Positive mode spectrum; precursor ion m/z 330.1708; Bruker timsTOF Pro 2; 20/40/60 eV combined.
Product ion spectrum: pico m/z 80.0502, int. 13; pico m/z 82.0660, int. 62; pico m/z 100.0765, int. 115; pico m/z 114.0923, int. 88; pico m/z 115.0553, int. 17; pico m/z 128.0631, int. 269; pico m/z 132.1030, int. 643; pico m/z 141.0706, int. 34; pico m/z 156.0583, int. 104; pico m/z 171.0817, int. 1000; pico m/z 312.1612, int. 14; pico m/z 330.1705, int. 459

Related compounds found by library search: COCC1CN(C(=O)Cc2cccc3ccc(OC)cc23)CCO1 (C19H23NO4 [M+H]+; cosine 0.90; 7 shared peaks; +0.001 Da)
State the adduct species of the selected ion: [M+H]+
Formula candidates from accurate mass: C12H23N7O2S (+0.4 ppm), C19H23NO4 (+2.5 ppm), C13H25F2NO6 (-4.5 ppm); 36 CHNOPSFCl formulas within 10 ppm
Which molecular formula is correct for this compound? C19H23NO4
What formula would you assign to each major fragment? 171.0817 C12H11O+; 132.1030 C6H14NO2+; 128.0631 C10H8+
Predicted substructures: amide; alcohol; methoxy; benzene ring; pyrrolidine
Candidate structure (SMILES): COc1ccc2cccc(CC(=O)N3CC(OC)CC3CO)c2c1
